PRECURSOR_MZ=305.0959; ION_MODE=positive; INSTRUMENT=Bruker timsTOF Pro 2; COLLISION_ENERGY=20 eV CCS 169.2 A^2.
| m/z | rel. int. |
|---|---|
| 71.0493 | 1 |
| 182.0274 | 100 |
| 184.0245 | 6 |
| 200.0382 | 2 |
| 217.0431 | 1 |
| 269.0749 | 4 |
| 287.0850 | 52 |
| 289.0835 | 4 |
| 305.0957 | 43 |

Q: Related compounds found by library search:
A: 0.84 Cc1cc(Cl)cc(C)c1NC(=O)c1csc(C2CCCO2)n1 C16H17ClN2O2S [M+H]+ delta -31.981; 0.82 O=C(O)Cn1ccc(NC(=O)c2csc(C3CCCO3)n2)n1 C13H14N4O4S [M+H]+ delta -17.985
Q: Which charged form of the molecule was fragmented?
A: [M+H]+
Q: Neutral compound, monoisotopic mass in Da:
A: 304.0882
Q: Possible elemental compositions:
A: C11H19ClF2O5 (-0.9 ppm), C15H16N2O3S (+1.5 ppm), C14H21ClO3S (-4.5 ppm); 60 CHNOPSFCl formulas within 10 ppm
Q: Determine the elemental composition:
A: C15H16N2O3S
Q: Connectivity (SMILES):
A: Cc1cccc(O)c1NC(=O)c1csc(C2CCCO2)n1
Q: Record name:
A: N-(2-hydroxy-6-methylphenyl)-2-(oxolan-2-yl)-1,3-thiazole-4-carboxamide
